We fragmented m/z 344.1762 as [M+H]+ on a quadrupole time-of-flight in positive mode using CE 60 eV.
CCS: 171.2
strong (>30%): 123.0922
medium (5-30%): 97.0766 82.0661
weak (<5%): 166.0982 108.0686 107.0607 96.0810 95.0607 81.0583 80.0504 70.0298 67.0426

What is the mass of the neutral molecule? 343.1678
Precursor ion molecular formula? C14H26N5O3S+
Write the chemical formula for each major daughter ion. 123.0922 C7H11N2+, 97.0766 C5H9N2+, 82.0661 C5H8N+
What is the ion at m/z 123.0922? C7H11N2+
Lost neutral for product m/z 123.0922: C7H15N3O3S
Formula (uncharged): C14H25N5O3S
What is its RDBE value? 5
Which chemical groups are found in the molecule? sulfonamide; urea; piperidine; pyrazole
Putative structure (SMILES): n1(C)ncc(C(C)NC(=O)NC2CCN(S(C)(=O)=O)CC2)c1C
